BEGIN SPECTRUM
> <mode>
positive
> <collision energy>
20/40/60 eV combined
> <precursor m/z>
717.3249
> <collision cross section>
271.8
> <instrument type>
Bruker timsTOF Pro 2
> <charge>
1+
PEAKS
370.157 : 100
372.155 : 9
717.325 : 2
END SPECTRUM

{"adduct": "[2M+Na]+", "formula": "C18H25N3O2S", "precursor_ion": "C36H50N6NaO4S2+"}
